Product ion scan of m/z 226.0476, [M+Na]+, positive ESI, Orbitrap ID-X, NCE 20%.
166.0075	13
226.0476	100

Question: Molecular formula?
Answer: C11H9NO3
Question: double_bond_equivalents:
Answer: 8
